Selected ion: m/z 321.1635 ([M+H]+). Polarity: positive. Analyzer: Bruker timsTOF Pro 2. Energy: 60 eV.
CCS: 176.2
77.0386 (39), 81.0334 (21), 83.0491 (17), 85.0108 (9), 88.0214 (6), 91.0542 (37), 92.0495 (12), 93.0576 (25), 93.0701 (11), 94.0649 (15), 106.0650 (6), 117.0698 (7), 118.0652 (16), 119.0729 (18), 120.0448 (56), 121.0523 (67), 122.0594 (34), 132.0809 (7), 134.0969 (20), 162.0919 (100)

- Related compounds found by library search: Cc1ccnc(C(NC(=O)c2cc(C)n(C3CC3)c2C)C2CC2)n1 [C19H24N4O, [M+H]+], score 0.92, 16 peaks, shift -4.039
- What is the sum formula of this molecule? C17H24N2O2S
- Which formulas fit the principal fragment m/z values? 162.0919 C10H12NO+, 121.0523 C7H7NO+, 120.0448 C7H6NO+
- Structure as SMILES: Cc1cc(C(=O)N2CCSC3COCCC32)c(C)n1C1CC1
